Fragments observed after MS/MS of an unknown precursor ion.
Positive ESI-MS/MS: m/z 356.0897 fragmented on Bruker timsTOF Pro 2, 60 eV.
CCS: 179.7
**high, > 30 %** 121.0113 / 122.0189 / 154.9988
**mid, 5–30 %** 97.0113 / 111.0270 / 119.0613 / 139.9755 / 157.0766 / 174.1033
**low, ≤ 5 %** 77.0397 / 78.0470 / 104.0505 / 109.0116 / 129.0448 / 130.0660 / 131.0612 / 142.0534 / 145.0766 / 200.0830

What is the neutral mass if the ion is [M+H]+? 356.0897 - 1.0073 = 355.0824 Da.
For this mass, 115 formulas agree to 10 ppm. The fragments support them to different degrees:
C15H18FN3O2S2 -0.1 ppm, 100%
C14H14FN3O7 +2.4 ppm, 100%
C18H17N3OS2 +3.2 ppm, 100%
Same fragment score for C18H17N3OS2 and C14H14FN3O7; reported formula C18H17N3OS2 (error +3.2 ppm, RDBE 12).
Fragment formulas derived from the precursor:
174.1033 C10H12N3+, loss of C8H6OS2
154.9988 C7H7S2+, loss of C11H11N3O
122.0189 C7H6S+, loss of C11H12N3OS
121.0113 C7H5S+, loss of C11H13N3OS
111.0270 C6H7S+, loss of C12H11N3OS
The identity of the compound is Cc1c[nH]c(-c2ccccc2NC(=O)C2SCCc3sccc32)n1, formula C18H17N3OS2.
